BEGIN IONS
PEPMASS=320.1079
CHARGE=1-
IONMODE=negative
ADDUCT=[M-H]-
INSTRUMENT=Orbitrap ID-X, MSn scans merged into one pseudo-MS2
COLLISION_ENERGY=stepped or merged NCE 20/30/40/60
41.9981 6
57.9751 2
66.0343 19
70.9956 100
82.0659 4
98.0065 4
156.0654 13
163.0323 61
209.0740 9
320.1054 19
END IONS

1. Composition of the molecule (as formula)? C15H19N3O3S
2. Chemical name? EiM08-09946
3. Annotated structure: CCC(C)C(NC(=O)c1sc(-n2cccc2)nc1C)C(=O)O
